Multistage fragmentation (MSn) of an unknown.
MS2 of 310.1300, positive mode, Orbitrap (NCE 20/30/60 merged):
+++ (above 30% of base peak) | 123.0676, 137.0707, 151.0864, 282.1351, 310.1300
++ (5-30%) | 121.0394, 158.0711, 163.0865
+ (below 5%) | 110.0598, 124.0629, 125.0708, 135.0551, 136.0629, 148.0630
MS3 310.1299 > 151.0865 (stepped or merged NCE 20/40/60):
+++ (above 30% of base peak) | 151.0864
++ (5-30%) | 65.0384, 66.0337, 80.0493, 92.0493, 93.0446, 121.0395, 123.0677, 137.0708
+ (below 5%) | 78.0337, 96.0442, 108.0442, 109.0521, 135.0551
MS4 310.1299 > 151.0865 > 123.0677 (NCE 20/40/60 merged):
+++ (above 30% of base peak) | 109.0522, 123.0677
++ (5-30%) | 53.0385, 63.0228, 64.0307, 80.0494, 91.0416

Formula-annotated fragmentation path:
C16H16N5O2+ -(C8H5N3O)-> C8H11N2O+ -(CH2N)-> C7H9NO+
How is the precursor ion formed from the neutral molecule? [M+H]+. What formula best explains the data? C16H15N5O2. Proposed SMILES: COc1cc(N2CCN(c3ccc(C#N)cn3)CC2=O)ccn1.
